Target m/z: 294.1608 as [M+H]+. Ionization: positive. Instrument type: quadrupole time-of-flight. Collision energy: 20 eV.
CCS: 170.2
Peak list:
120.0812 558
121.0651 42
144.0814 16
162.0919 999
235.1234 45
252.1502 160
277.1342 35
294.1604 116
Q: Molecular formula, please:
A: C18H19N3O
Q: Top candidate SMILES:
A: CC(=O)Nc1ccc(CCNCc2cccc(C#N)c2)cc1
Q: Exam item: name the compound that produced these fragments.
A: N-[4-(2-{[(3-cyanophenyl)methyl]amino}ethyl)phenyl]acetamide
